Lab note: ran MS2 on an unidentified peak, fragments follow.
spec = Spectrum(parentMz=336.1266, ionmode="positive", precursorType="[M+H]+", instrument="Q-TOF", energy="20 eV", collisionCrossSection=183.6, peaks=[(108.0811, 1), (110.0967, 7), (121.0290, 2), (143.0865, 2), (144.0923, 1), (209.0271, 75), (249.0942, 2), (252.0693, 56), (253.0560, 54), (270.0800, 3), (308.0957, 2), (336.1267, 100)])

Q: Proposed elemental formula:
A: C17H21NO4S
Q: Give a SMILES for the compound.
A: O=C(c1ccc(S(=O)(=O)C2CC2)cc1)N1CCOCC2(CC2)C1
